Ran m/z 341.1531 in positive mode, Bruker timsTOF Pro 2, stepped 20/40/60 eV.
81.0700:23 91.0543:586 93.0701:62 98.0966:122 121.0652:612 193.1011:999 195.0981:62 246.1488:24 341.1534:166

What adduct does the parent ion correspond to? [M+H]+. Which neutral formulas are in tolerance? C14H18F2N6O2 (-0.3 ppm), C16H24N2O4S (+0.4 ppm), C17H17FN6O (+3.0 ppm), C16H21FN2O5 (+7.0 ppm), C13H26Cl2N4O2 (+7.5 ppm); 57 CHNOPSFCl formulas within 10 ppm. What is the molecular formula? C16H24N2O4S. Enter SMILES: COc1ccccc1CC(=O)N1CCCCC1CNS(C)(=O)=O. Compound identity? N-({1-[2-(2-methoxyphenyl)acetyl]piperidin-2-yl}methyl)methanesulfonamide.
